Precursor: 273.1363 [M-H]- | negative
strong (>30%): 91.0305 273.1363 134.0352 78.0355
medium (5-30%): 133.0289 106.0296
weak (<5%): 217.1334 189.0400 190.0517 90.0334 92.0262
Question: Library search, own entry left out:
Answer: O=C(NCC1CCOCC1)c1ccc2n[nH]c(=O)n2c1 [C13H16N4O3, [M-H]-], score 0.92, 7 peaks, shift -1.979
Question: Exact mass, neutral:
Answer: 274.1430
Question: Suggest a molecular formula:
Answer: C14H18N4O2
Question: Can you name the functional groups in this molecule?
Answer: amide, pyridine
Question: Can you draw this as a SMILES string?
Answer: O=C(NCC1CCCCC1)c1ccc2n[nH]c(=O)n2c1
Question: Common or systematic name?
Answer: N-(cyclohexylmethyl)-3-oxo-2H,3H-[1,2,4]triazolo[4,3-a]pyridine-6-carboxamide
Question: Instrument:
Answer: Bruker timsTOF Pro 2
Question: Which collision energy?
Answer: 40 eV
Question: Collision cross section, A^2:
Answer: 176.9
